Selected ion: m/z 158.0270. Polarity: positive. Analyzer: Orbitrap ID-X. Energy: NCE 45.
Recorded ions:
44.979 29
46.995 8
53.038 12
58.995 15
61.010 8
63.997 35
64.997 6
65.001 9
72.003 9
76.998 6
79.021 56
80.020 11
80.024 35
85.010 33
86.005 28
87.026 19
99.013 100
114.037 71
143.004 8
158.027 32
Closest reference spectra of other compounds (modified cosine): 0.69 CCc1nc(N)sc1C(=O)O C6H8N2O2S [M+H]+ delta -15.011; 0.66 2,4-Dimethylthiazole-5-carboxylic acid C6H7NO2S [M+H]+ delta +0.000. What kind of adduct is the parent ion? [M+H]+. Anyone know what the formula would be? C6H7NO2S. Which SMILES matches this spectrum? CCc1ncsc1C(=O)O.
